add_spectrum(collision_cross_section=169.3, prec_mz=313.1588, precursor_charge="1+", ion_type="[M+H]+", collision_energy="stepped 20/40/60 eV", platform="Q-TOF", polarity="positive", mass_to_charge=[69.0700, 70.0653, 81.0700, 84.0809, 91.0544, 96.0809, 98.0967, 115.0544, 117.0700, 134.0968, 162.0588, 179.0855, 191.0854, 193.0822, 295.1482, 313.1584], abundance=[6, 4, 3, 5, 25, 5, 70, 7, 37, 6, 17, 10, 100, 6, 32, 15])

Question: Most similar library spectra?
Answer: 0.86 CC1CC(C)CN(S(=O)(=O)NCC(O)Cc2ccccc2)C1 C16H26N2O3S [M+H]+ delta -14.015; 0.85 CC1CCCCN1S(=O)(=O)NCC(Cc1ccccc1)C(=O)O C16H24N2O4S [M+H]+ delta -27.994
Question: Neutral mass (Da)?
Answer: 312.1508
Question: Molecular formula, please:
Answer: C15H24N2O3S
Question: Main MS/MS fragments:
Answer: 295.1482 C15H23N2O2S+; 117.0700 C9H9+; 98.0967 C6H12N+
Question: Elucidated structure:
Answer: CC1CCCN(S(=O)(=O)NCC(O)Cc2ccccc2)C1
